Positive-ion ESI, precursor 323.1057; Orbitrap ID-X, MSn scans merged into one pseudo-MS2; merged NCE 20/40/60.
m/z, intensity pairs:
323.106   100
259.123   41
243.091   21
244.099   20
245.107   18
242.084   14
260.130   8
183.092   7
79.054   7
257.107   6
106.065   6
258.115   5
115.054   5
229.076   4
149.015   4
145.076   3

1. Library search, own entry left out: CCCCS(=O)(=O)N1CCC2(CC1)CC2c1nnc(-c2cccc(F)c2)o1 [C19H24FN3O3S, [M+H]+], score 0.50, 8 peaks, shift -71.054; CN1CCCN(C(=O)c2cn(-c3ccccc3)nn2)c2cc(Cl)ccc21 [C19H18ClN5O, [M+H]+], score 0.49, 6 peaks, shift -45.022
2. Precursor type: [M+H]+
3. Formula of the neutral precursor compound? C18H15ClN4
4. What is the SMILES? Cc1cc2c(cc1Cl)Nc1cc(-c3ccccc3)nnc1N2C
5. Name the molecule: 7-chloro-8,10-dimethyl-3-phenyl-5,10-dihydropyridazino[3,4-b]quinoxaline
